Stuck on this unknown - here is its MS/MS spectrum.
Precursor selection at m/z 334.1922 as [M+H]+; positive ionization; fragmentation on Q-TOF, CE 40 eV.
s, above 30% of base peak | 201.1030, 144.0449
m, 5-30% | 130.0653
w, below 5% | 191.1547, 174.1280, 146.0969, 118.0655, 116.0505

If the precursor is [M+H]+, then M = 334.1922 - 1.0073 = 333.1849 Da.
Against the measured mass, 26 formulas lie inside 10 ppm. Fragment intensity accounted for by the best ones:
C18H24FN3O2 -1.0 ppm, 98%
C13H25ClFN7 +1.6 ppm, 87%
C21H23N3O +2.4 ppm, 98%
C19H28NO2P -2.5 ppm, 77%
C18H27N3OS -7.7 ppm, 98%
Result: C21H23N3O (+2.4 ppm, RDBE 12). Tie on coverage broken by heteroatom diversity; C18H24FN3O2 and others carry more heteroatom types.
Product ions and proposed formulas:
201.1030 C12H13N2O+, loss of C9H11N
174.1280 C12H16N+, loss of C9H8N2O
144.0449 C9H6NO+, loss of C12H18N2
130.0653 C9H8N+, loss of C12H16N2O
118.0655 C8H8N+, loss of C13H16N2O
Record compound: N-[3-(1,2,3,4-tetrahydroisoquinolin-2-yl)propyl]-1H-indole-2-carboxamide [C21H23N3O] C(CCNC(=O)c1cc2ccccc2[nH]1)N1CCc2ccccc2C1
